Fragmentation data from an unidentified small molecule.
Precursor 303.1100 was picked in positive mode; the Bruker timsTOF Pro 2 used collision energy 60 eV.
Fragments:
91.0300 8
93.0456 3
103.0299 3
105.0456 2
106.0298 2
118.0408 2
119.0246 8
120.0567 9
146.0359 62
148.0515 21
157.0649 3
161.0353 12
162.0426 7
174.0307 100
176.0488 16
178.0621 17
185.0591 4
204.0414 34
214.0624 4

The [M+H]+ assignment implies a neutral mass of 303.1100 - 1.0073 = 302.1027 Da.
How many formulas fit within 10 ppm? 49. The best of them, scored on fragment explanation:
C12H19N2O5P -1.4 ppm, 95%
C14H14N4O4 +4.0 ppm, 95%
C12H16F2N4OS +4.7 ppm, 93%
Parsimony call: C14H14N4O4 (+4.0 ppm, RDBE 10) beats C12H19N2O5P, which covers the fragments equally but needs more heteroatom kinds.
Annotated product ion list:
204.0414 C9H6N3O3+, loss of C5H9NO
178.0621 C8H8N3O2+, loss of C6H7NO2
174.0307 C8H4N3O2+, loss of C6H11NO2
161.0353 C8H5N2O2+, loss of C6H10N2O2
148.0515 C7H6N3O+, loss of C7H9NO3
146.0359 C7H4N3O+, loss of C7H11NO3
120.0567 C6H6N3+, loss of C8H9NO4
Pieces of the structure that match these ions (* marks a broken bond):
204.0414 *C(=O)Nc1nc2cc3c(cc2[nH]1)OCO3
178.0621 *Nc1nc2cc3c(cc2[nH]1)OCO3
174.0307 *Nc1nc2cc3c(cc2[nH]1)OCO3
161.0353 *c1nc2cc3c(cc2[nH]1)OCO3
Final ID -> NC(=O)C1CCC1C(=O)Nc1nc2cc3c(cc2[nH]1)OCO3 | C14H14N4O4
